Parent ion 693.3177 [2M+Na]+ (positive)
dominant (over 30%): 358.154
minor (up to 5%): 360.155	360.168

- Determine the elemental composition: C20H21N3O2
- Instrument: Bruker timsTOF Pro 2
- Collision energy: 60 eV
- Collision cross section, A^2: 255.8
